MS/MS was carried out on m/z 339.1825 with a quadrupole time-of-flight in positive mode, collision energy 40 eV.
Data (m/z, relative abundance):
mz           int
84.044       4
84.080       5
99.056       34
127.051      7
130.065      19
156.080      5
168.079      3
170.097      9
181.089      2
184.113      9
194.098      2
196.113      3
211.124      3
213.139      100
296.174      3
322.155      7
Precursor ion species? [M+H]+. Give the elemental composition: C19H22N4O2. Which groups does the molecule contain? amide, urea, benzene ring, pyridine, piperidine. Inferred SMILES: NC(=O)NC1(C(=O)N2CCC(c3ccnc4ccccc34)CC2)CC1.
